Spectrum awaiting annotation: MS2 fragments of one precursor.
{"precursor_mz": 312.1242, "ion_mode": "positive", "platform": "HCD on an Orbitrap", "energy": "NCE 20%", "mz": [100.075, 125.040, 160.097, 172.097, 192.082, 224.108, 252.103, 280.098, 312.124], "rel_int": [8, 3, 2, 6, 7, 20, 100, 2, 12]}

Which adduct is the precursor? [M+H]+. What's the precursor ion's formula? C15H19FNO5+. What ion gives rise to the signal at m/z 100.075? C5H10NO+. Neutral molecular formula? C15H18FNO5. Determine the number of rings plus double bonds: 7. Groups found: ester, amide, methoxy, benzene ring, pyrrolidine, aryl fluoride. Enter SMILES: COC(=O)C1CC(OC)CN1C(=O)COc1ccc(F)cc1.
